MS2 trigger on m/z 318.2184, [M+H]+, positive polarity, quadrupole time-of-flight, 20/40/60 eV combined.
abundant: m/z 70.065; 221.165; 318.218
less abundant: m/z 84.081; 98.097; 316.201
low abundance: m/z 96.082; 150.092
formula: C18H27N3O2
smiles: Cc1cc(NC(=O)C2CCCN2)ccc1OCCN1CCCC1
